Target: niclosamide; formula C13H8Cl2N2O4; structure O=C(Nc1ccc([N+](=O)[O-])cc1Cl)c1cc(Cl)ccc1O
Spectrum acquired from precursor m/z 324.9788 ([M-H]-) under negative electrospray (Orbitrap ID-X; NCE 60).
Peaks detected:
{[105.022,8];[135.020,19] = C6H3N2O2-;[140.998,4];[151.991,2] = C7H3ClNO-;[170.997,100] = C6H4ClN2O2-;[179.010,4];[243.008,2] = C13H6ClNO2-}
